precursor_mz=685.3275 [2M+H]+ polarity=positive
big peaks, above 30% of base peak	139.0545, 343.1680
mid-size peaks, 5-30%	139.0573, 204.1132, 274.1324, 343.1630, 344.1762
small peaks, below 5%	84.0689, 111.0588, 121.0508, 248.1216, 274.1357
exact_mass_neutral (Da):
342.1604
Write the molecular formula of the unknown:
C17H19FN6O
Identify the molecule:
1-[(5-fluoro-2-methoxyphenyl)methyl]-4-{[1,2,4]triazolo[4,3-b]pyridazin-6-yl}piperazine
What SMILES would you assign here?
c1nnc2ccc(N3CCN(Cc4cc(F)ccc4OC)CC3)nn12
Which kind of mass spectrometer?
Bruker timsTOF Pro 2
Which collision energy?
60 eV
